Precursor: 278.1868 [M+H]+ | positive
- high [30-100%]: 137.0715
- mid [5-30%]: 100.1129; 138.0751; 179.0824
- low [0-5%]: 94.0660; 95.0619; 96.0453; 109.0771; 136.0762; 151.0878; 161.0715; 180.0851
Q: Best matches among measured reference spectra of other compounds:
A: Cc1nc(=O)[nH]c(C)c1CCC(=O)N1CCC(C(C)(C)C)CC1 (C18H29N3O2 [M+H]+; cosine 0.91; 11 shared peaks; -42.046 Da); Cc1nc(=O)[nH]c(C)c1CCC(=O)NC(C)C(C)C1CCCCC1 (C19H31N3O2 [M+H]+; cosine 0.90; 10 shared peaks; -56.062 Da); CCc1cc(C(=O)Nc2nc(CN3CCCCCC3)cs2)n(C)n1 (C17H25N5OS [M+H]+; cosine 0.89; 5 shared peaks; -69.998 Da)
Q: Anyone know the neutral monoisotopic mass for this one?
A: 277.1790
Q: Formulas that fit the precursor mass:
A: C8H23N9S (-0.7 ppm), C15H23N3O2 (+1.8 ppm), C10H24ClN7 (+4.9 ppm); 7 CHNOPSFCl formulas within 10 ppm
Q: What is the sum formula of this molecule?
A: C15H23N3O2
Q: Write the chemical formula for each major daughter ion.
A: 179.0824 C9H11N2O2+, 137.0715 C7H9N2O+, 100.1129 C6H14N+
Q: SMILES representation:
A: CCCN(C(=O)CCc1c(C)nc(=O)[nH]c1C)C1CC1
Q: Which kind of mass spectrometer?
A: Bruker timsTOF Pro 2
Q: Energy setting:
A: 40 eV
Q: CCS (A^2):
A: 168.7
